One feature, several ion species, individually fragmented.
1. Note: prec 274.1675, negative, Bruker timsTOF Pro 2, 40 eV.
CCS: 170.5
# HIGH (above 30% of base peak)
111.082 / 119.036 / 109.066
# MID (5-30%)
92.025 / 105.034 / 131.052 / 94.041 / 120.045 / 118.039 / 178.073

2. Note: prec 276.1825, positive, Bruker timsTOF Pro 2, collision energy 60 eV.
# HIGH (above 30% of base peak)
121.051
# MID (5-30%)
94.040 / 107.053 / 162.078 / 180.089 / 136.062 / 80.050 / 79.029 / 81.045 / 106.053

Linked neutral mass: 275.1748 from 274.1675 as [M-H]-, 275.1752 from 276.1825 as [M+H]+
Formula: C14H21N5O
Fragments: from the [M-H]- precursor, 178.073 C7H8N5O-, 119.036 C5H3N4-, 111.082 C7H11O-, 109.066 C7H9O-
Smiles: CC1CCCCC1OCCNc1ccc2nncn2n1
